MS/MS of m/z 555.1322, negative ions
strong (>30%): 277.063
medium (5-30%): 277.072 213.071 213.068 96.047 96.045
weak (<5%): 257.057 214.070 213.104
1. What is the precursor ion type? [2M-H]-
2. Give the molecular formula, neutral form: C13H11FN2O4
3. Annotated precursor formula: C26H21F2N4O8-
4. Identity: 4-fluoro-3-[2-(5-methyl-1,2-oxazol-3-yl)acetamido]benzoic acid
5. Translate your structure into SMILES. Cc1cc(CC(=O)Nc2cc(C(=O)O)ccc2F)no1
6. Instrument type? Bruker timsTOF Pro 2
7. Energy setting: stepped 20/40/60 eV
8. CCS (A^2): 221.7
